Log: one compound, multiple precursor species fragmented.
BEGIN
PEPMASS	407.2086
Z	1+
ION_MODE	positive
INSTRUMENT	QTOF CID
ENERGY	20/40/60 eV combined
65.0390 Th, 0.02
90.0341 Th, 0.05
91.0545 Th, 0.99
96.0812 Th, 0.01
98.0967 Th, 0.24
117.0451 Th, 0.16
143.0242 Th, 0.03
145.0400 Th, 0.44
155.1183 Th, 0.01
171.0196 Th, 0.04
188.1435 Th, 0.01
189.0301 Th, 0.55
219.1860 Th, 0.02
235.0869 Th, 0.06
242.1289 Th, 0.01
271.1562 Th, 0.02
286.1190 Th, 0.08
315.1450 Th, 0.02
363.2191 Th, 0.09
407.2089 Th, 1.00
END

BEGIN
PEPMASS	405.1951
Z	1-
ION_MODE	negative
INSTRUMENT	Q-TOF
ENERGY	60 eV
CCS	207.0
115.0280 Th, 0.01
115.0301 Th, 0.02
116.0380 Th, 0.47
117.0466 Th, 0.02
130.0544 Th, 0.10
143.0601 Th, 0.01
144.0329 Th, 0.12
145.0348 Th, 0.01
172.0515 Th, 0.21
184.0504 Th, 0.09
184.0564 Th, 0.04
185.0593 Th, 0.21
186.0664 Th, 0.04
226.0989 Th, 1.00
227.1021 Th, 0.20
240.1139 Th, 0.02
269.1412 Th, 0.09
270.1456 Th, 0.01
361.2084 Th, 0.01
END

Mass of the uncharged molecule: 406.2013 from 407.2086 as [M+H]+; 406.2024 from 405.1951 as [M-H]-.
Chemical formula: C23H26N4O3. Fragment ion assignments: from the [M-H]- precursor, 226.0989 C13H12N3O-; 172.0515 C9H6N3O-; 144.0329 C8H4N2O-; 130.0544 C8H6N2-; 116.0380 C7H4N2-. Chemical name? 5-(4-{[benzyl(methyl)amino]methyl}piperidine-1-carbonyl)-1H-indazole-3-carboxylic acid. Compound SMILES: N(C)(Cc1ccccc1)CC1CCN(C(=O)c2ccc3[nH]nc(C(=O)O)c3c2)CC1.
